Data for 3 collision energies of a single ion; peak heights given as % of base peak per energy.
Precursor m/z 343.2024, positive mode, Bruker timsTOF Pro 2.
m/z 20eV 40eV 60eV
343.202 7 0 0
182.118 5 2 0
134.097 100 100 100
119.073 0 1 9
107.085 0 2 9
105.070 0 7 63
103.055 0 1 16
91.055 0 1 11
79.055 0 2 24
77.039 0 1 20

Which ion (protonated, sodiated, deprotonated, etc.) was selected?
[M+H]+
Predicted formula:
C20H26N2O3
Enter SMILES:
CCOc1ccc(NC(=O)CNc2cc(C)ccc2C)cc1OCC
